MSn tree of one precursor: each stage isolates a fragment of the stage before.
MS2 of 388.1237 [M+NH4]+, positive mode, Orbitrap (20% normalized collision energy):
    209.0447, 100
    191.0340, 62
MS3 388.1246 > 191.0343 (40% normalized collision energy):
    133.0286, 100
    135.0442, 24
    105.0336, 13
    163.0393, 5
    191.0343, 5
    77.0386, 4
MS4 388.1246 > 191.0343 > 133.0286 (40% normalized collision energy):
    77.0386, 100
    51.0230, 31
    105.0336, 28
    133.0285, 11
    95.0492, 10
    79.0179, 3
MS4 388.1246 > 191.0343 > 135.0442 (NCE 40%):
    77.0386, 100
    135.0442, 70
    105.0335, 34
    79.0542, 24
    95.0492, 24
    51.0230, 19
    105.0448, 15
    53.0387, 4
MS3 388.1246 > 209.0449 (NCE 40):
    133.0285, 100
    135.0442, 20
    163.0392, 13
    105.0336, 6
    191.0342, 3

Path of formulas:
C16H22NO10+ -(C6H15NO6)-> C10H7O4+ -(C2H2O2)-> C8H5O2+
C16H22NO10+ -(C6H15NO6)-> C10H7O4+ -(C2O2)-> C8H7O2+
C16H22NO10+ -(C6H13NO5)-> C10H9O5+
Deduce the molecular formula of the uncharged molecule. C16H18O10. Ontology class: Organooxygen compounds / Carbohydrates and carbohydrate conjugates. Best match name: Thyrsifloside. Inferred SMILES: O=C(O)C=Cc1cc2c(cc1OC1OC(CO)C(O)C(O)C1O)OCO2.
